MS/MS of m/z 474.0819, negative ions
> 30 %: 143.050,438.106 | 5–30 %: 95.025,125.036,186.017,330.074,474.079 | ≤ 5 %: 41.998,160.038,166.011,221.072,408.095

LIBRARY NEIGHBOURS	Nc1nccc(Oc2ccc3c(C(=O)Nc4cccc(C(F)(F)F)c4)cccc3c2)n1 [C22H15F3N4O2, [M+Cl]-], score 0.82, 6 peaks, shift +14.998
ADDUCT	[M+Cl]-
CANDIDATE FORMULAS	C14H23Cl2N7O5 (-2.9 ppm), C19H20F3N5S2 (+2.9 ppm), C23H16F3N3O3 (-4.3 ppm); 126 CHNOPSFCl formulas within 5 ppm
FORMULA	C23H16F3N3O3
PRECURSOR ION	C23H16ClF3N3O3-
FRAGMENTS	438.106 C23H15F3N3O3-; 143.050 C10H7O-; 125.036 C5H5N2O2-
SMILES	O=C(Nc1cccc(C(F)(F)F)c1)c1cccc2cc(Oc3cc(CO)ncn3)ccc12
INSTRUMENT	Orbitrap ID-X, MSn scans merged into one pseudo-MS2
COLLISION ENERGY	NCE 15/20/40/60 merged
